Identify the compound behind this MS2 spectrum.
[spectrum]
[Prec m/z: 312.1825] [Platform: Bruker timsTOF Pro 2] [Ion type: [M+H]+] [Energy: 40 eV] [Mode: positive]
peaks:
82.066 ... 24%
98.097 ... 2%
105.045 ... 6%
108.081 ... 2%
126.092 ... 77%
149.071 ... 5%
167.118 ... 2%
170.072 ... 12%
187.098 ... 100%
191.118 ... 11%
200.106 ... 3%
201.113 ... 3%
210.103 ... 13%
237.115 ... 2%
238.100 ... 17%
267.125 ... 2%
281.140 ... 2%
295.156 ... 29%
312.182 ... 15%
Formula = C17H21N5O
Smiles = Cc1cc(NCC2CCN(C)C(=O)C2)nc(-c2ccccn2)n1
